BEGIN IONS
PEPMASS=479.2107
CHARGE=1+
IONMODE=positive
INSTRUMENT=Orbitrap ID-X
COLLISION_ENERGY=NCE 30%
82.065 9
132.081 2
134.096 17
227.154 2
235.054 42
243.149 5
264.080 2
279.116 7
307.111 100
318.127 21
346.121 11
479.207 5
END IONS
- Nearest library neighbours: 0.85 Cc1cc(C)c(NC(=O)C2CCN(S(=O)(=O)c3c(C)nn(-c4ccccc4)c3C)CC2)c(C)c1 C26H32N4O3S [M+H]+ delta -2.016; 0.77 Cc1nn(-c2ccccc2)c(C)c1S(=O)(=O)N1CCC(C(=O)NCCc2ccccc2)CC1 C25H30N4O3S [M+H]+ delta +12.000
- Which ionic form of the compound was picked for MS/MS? [M+H]+
- Candidate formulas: C26H30N4O3S (-0.9 ppm), C34H26N2O (-2.3 ppm), C16H39N4O6PS2 (-3.0 ppm), C18H34F3N2O7P (-4.5 ppm); 125 CHNOPSFCl formulas within 5 ppm
- State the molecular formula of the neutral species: C26H30N4O3S
- Exercise: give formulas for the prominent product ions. 346.121 C17H20N3O3S+; 318.127 C16H20N3O2S+; 307.111 C15H19N2O3S+; 279.116 C14H19N2O2S+; 243.149 C15H19N2O+; 235.054 C11H11N2O2S+; 134.096 C9H12N+; 82.065 C5H8N+
- Fragment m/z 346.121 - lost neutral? C9H11N
- Structure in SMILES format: Cc1nn(-c2ccccc2)c(C)c1S(=O)(=O)N1CCC(C(=O)N2CCc3ccccc3C2)CC1
- Compound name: 2-{1-[(3,5-DIMETHYL-1-PHENYL-1H-PYRAZOL-4-YL)SULFONYL]PIPERIDINE-4-CARBONYL}-1,2,3,4-TETRAHYDROISOQUINOLINE
